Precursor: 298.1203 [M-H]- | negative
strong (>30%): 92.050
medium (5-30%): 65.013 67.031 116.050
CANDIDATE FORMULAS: C16H17N3O3 (+2.0 ppm), C8H21N5O5S (+4.1 ppm), C11H17F4N3O2 (+6.3 ppm), C10H22ClN3O5 (+9.3 ppm), C9H22N3O6P (+9.9 ppm); 31 CHNOPSFCl formulas within 10 ppm
FORMULA: C16H17N3O3
FRAGMENTS: 116.050 C8H6N-, 92.050 C6H6N-, 67.031 C3H3N2-, 65.013 C3HN2-
SMILES: n1(C2CCCC2)ccc(C(=O)Nc2cccc(C(=O)O)c2)n1
INSTRUMENT: Bruker timsTOF Pro 2
COLLISION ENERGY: 60 eV
CCS: 183.2
